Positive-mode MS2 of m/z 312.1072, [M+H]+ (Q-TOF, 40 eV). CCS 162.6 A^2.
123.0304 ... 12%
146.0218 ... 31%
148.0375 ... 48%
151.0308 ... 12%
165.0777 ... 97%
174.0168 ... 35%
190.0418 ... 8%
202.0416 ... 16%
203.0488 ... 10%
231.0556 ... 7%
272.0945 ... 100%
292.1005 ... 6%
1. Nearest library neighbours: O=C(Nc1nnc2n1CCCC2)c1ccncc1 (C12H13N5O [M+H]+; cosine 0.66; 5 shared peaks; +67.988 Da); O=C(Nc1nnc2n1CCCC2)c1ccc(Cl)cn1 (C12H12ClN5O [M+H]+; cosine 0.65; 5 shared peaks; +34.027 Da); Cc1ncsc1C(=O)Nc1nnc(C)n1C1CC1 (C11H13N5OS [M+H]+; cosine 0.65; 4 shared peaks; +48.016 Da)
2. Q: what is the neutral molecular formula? C13H12F3N5O
3. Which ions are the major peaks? 272.0945 C13H11FN5O+; 165.0777 C7H9N4O+; 148.0375 C6H5F3N+
4. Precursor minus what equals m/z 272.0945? F2H2
5. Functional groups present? amide; pyridine; trifluoromethyl
6. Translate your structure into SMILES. O=C(Nc1nnc2n1CCCC2)c1ccncc1C(F)(F)F
